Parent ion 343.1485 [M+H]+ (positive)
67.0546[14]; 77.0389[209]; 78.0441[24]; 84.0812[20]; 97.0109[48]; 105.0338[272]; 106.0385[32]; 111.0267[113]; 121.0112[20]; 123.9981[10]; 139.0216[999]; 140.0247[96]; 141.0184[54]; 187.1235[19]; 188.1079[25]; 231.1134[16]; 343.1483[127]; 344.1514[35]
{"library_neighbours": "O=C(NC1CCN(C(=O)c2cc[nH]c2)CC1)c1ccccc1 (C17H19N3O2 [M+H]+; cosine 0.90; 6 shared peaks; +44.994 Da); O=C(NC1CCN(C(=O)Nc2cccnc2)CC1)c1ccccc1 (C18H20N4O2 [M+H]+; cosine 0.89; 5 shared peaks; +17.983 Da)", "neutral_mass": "342.1402", "candidate_formulas": "C9H23FN8OS2 (-2.4 ppm), C19H22N2O2S (+3.0 ppm), C18H24ClFO3 (+4.2 ppm), C14H28FO4PS (-5.2 ppm), C13H22ClF3N4O (-6.4 ppm); 65 CHNOPSFCl formulas within 10 ppm", "formula": "C19H22N2O2S", "fragments": "139.0216 C7H7OS+; 105.0338 C7H5O+; 77.0389 C6H5+", "diagnostic_ions": "105.0338 = benzoyl; 84.0812 = tetrahydropyridinium (piperidine type); 77.0389 = phenyl", "groups": "amide; benzene ring; piperidine; thiophene", "smiles": "CCc1ccsc1C(=O)NC1CCN(C(=O)c2ccccc2)CC1", "instrument": "Bruker timsTOF Pro 2", "collision_energy": "stepped 20/40/60 eV", "ccs": "184.2"}
